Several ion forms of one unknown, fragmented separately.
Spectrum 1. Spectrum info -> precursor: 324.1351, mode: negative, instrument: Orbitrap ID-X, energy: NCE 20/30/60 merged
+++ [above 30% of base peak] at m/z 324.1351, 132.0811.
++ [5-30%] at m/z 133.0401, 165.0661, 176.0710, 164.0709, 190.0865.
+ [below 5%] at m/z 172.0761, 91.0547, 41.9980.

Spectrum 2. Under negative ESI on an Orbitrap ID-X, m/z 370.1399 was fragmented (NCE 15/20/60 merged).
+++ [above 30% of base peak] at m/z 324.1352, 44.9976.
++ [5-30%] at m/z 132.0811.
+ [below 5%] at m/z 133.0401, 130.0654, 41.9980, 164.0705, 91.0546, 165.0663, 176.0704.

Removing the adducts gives 325.1424 from 324.1351 as [M-H]-, 325.1417 from 370.1399 as [M+HCOO]-.
formula: C18H19N3O3
fragments: from the [M+HCOO]- precursor, 324.1352 C18H18N3O3-; 132.0811 C9H10N-
smiles: O=C(NCc1ccccn1)C1COCC(=O)N1Cc1ccccc1
